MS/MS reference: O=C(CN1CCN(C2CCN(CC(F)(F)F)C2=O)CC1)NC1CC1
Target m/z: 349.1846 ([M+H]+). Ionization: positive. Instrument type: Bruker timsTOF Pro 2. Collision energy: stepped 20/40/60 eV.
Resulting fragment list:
over 30%: 98.084 [C5H10N2+], 264.132 [C11H17F3N3O+], 349.185 [C15H24F3N4O2+]
5 to 30%: 83.061 [C4H7N2+], 97.076 [C5H9N2+], 164.032 [C6H5F3NO+], 207.074 [C8H10F3N2O+], 221.090 [C9H12F3N2O+]
Collision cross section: 179.1
